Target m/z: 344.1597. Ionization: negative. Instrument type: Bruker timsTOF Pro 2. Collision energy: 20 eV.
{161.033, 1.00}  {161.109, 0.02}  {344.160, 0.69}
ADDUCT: [M-H]-
CANDIDATE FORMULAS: C16H22F3N3O2 (+1.6 ppm), C12H24N7O3P (-2.5 ppm), C14H27N5OS2 (+3.7 ppm), C18H29ClFNS (-6.8 ppm); 46 CHNOPSFCl formulas within 10 ppm
FORMULA: C16H22F3N3O2
PRECURSOR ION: C16H21F3N3O2-
FRAGMENTS: 161.033 C6H4F3N2-
NAME: 2-(hydroxymethyl)-2-(2-methylpropyl)-N-[6-(trifluoromethyl)pyridin-3-yl]pyrrolidine-1-carboxamide
SMILES: CC(C)CC1(CO)CCCN1C(=O)Nc1ccc(C(F)(F)F)nc1
